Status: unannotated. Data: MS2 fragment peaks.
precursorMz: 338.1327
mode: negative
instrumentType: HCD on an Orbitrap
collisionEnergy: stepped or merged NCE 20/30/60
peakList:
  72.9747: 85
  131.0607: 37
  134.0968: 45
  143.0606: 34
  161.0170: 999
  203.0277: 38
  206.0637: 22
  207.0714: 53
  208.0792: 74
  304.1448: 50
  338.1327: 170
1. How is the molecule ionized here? [M-H]-
2. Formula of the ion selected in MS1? C19H20N3OS-
3. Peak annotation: 208.0792 C11H14NOS-; 207.0714 C11H13NOS-; 203.0277 C10H7N2OS-; 161.0170 C8H5N2S-; 134.0968 C9H12N-; 131.0607 C8H7N2-; 72.9747 C2HOS-
4. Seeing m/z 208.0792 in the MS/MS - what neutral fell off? C8H6N2
5. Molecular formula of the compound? C19H21N3OS
6. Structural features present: amide, thioether, benzene ring, imidazole
7. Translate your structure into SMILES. Cc1cc(C)c(NC(=O)CSCc2nc3ccccc3[nH]2)c(C)c1
8. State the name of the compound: 2-[(1H-benzimidazol-2-ylmethyl)sulfanyl]-N-mesitylacetamide
